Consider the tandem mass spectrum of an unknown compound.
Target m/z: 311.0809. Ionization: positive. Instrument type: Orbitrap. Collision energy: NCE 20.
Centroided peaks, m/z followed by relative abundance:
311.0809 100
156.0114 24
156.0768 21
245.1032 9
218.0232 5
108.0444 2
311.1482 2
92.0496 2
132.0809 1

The [M+H]+ assignment implies a neutral mass of 311.0809 - 1.0073 = 310.0736 Da.
Considering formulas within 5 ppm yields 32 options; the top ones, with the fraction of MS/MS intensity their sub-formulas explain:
C12H14N4O4S +0.2 ppm, 100%
C10H8F2N8O2 -0.7 ppm, 86%
C11H12FN6O2P -2.3 ppm, 86%
The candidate C12H14N4O4S wins on explained fragment intensity; error +0.2 ppm, RDBE 8.
Working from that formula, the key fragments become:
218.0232 C6H8N3O4S+, loss of C6H7N
156.0768 C6H10N3O2+, loss of C6H5NO2S
156.0114 C6H6NO2S+, loss of C6H9N3O2
Annotation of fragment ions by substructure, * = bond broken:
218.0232 *S(=O)(=O)Nc1cc(OC)nc(OC)n1
156.0768 *Nc1cc(OC)nc(OC)n1
156.0114 *S(=O)(=O)c1ccc(N)cc1
Into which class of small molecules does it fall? Benzene and substituted derivatives / Benzenesulfonamides
Answer: sulfadimethoxine; C12H14N4O4S; COc1cc(NS(=O)(=O)c2ccc(N)cc2)nc(OC)n1
